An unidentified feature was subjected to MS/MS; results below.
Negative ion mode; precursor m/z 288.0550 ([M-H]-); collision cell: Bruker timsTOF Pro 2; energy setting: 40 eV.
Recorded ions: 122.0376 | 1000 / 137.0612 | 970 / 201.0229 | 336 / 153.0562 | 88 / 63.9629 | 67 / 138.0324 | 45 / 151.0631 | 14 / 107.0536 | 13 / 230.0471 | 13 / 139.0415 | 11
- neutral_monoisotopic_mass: 289.0620
- What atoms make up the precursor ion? C11H14NO6S-
- Major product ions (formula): 201.0229 C8H9O4S-, 137.0612 C8H9O2-, 122.0376 C7H6O2-, 63.9629 O2S-
- What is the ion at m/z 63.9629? O2S-
- How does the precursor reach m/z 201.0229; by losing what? C3H5NO2
- Formula: C11H15NO6S
- how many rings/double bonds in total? 5
- Anyone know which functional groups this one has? carboxylic acid, methoxy, sulfonamide, benzene ring
- Annotated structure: COc1cc(OC)cc(S(=O)(=O)N(C)CC(=O)O)c1
